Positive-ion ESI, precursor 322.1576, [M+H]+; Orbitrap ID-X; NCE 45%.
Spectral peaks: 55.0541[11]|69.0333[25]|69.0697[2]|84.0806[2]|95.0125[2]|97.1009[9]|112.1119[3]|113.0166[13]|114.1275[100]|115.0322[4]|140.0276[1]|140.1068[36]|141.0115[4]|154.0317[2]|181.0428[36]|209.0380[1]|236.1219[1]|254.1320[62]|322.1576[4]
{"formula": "C16H23N3O2S", "groups": "amide; piperidine; thiazole", "smiles": "CCC1CCCCN1C(=O)Cc1csc(NC(=O)C2CC2)n1"}
